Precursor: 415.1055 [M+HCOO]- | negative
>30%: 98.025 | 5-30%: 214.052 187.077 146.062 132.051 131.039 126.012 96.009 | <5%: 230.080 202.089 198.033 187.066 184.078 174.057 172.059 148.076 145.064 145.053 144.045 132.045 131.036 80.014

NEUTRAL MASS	370.1084
FORMULA	C20H19ClN2O3
FRAGMENTS	214.052 C12H8NO3-; 187.077 C12H11O2-; 184.078 C12H10NO-; 148.076 C9H10NO-; 146.062 C9H8NO-; 126.012 C6H5ClN-; 98.025 C4H4NO2-; 96.009 C4H2NO2-
SMILES	O=C(C1CC(=O)N(c2ccccc2Cl)C1)N1CCc2c(O)cccc2C1
NAME	1-(2-chlorophenyl)-4-(5-hydroxy-1,2,3,4-tetrahydroisoquinoline-2-carbonyl)pyrrolidin-2-one
INSTRUMENT	Bruker timsTOF Pro 2
COLLISION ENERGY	60 eV
